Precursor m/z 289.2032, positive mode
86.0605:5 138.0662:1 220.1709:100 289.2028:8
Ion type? [M+H]+
Identify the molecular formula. C16H24N4O
Anyone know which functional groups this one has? amide
Resolved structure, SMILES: n1cncn1CCCC(=O)NC1CC2CC1C1CCCC21
Instrument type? Bruker timsTOF Pro 2
Energy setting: 20 eV
Collision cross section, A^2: 175.8
